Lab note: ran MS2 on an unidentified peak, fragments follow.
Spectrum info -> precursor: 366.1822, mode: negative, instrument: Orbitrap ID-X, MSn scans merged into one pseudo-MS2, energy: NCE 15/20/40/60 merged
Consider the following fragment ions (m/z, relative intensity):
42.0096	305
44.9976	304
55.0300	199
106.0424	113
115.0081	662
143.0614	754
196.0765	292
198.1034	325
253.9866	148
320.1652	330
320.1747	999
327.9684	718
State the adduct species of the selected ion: [M+HCOO]-
Neutral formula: C20H23N3O
Elucidated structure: COc1ccc(CN2CCCC(c3nc4ccccc4[nH]3)C2)cc1
